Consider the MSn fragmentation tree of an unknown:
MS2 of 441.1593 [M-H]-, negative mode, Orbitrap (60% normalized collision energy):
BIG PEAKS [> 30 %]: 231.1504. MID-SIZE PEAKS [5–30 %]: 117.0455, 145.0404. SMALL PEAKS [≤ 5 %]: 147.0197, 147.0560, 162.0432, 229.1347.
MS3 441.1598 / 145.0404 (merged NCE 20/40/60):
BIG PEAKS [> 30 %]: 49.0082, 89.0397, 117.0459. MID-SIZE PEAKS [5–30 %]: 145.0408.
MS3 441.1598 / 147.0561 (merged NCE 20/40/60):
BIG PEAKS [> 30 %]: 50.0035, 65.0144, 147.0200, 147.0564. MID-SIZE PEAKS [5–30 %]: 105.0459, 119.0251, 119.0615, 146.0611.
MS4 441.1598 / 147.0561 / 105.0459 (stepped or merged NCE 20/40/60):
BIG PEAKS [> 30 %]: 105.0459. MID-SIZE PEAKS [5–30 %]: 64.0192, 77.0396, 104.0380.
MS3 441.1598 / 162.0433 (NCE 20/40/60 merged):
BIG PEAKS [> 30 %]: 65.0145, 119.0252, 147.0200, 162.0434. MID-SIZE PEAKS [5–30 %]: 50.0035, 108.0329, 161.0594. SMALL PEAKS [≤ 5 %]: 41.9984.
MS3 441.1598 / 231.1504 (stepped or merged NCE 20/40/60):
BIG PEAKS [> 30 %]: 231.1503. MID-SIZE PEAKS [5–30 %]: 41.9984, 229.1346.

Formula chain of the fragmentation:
C22H25N4O4S-, minus C14H18N2O3S gives C8H7N2O-, minus C2H2O gives C6H5N2-
C22H25N4O4S-, minus C8H6N2O3S gives C14H19N2O-
{"formula": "C22H26N4O4S", "name": "1-{[5-(3-METHYL-1H-PYRAZOL-5-YL)FURAN-2-YL]SULFONYL}-N-[(3-METHYLPHENYL)METHYL]PIPERIDINE-4-CARBOXAMIDE", "smiles": "Cc1cccc(CNC(=O)C2CCN(S(=O)(=O)c3ccc(-c4cc(C)[nH]n4)o3)CC2)c1"}
